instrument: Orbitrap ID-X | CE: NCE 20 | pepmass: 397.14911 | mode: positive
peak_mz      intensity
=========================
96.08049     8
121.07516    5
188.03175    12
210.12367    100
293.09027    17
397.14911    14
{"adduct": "[M+H]+", "formula": "C18H19F3N4O3", "precursor_ion": "C18H20F3N4O3+", "fragments": "210.12367 C10H16N3O2+; 188.03175 C8H5F3NO+; 96.08049 C6H10N+", "groups": "amide; methoxy; pyridine; pyrrolidine; trifluoromethyl", "smiles": "COCc1nnc(C23CCC2CCN3C(=O)Cc2cc(C(F)(F)F)ccn2)o1"}
